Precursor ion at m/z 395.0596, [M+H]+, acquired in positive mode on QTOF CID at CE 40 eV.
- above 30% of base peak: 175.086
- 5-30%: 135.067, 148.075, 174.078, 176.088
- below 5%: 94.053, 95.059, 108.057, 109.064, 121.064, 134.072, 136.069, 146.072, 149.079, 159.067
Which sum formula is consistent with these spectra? C14H14N6O4S2
Propose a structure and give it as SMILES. Cc1ccc(-n2nccc2NS(=O)(=O)c2cccc(S(N)(=O)=O)c2)nn1
Give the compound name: N1-[1-(6-methylpyridazin-3-yl)-1H-pyrazol-5-yl]benzene-1,3-disulfonamide
